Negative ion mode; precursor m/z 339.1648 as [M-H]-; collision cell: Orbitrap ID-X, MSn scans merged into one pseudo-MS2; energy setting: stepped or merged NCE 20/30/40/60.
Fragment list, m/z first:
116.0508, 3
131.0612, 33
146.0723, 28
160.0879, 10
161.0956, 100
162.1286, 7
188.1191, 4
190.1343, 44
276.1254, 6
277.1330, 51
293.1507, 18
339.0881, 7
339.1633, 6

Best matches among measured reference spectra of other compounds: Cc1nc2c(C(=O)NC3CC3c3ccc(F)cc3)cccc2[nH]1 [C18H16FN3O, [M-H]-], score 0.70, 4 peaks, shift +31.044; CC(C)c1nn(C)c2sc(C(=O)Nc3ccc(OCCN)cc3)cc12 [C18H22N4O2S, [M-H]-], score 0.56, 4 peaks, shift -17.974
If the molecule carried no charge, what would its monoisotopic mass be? 340.1722
Suggest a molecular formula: C19H24N4S
Fragment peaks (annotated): 190.1343 C11H16N3-; 188.1191 C11H14N3-; 161.0956 C9H11N3-; 160.0879 C9H10N3-
Canonical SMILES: CCN(CC)c1ccc(C=NNC(=S)Nc2cccc(C)c2)cc1
